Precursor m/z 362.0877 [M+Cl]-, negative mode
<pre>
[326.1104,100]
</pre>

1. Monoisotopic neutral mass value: 327.1183
2. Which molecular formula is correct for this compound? C18H15F2N3O
3. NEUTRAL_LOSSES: ClH (hydrogen chloride) to 326.1104
4. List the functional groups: amide, benzene ring, imidazole, aryl fluoride
5. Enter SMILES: Cc1ccc(F)cc1C(=O)NCc1ccc(-n2ccnc2)c(F)c1
6. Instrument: Orbitrap ID-X
7. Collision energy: NCE 15%
